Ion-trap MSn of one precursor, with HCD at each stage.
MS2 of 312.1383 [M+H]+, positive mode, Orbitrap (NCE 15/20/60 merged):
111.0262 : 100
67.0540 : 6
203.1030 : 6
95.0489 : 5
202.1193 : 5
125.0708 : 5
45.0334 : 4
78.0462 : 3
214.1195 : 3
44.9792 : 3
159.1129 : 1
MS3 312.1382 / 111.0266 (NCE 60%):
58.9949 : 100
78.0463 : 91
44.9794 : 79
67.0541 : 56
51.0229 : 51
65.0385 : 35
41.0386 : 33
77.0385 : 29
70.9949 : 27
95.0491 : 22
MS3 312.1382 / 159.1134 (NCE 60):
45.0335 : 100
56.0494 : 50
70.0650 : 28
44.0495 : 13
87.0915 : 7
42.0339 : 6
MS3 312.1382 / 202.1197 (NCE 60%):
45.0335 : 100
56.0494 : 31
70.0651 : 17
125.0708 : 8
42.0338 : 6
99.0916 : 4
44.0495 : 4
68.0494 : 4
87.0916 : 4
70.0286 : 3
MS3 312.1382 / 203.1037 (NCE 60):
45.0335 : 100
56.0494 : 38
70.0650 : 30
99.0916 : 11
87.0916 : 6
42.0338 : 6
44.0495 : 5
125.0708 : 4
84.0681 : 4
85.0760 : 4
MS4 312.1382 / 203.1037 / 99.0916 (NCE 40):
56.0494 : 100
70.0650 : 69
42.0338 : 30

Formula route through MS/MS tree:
C14H22N3O3S+, minus C8H15N3O3 gives C6H7S+
C14H22N3O3S+, minus C7H7NOS gives C7H15N2O2+
C14H22N3O3S+, minus C6H6S gives C8H16N3O3+
What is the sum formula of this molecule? C14H21N3O3S
Structure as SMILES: COCC(=O)N1CCN(C(=O)NCc2ccc(C)s2)CC1
